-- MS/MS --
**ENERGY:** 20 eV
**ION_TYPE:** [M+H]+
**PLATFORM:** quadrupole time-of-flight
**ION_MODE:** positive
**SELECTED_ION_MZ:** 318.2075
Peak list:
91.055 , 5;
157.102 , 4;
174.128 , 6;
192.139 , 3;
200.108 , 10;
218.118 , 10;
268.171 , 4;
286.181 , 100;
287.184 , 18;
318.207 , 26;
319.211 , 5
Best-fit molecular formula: C19H27NO3. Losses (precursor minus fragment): CH4O (methanol) to 286.181. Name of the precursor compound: 1-[3-(hydroxymethyl)-3-phenylpiperidin-1-yl]-2-(1-methoxycyclobutyl)ethan-1-one. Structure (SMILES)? COC1(CC(=O)N2CCCC(CO)(c3ccccc3)C2)CCC1.
